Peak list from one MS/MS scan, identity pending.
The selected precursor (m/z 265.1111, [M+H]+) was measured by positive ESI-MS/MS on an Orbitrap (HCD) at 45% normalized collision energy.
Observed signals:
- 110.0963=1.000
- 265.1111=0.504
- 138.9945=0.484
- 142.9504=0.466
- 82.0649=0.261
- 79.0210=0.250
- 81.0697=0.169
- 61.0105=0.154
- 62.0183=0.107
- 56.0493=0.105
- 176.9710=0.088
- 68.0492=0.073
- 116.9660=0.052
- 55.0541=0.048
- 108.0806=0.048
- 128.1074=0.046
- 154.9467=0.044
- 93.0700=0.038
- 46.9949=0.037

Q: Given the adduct [M+H]+, what is the neutral mass? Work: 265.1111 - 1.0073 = 264.1038 Da.
formula_candidates=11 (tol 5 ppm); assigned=C14H17ClN2O; error=+3.3 ppm; rdbe=7
Peak-by-peak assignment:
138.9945 C7H4ClO+, loss of C7H14N2
110.0963 C7H12N+, loss of C7H6ClNO
108.0806 C7H10N+, loss of C7H8ClNO
93.0700 C7H9+, loss of C7H9ClN2O
82.0649 C5H8N+, loss of C9H10ClNO
81.0697 C6H9+, loss of C8H9ClN2O
68.0492 C4H6N+, loss of C10H12ClNO
56.0493 C3H6N+, loss of C11H12ClNO
55.0541 C4H7+, loss of C10H11ClN2O
Substructures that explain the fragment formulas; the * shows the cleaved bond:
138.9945 *C(=O)c1ccc(Cl)cc1
110.0963 *C1CN2CCC1CC2
108.0806 *C1CN2CCC1CC2
82.0649 *C1CCN(*)CC1
Compound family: Benzoic acids and derivatives
With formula C14H17ClN2O, the structure that explains the spectrum is O=C(NC1CN2CCC1CC2)c1ccc(Cl)cc1.
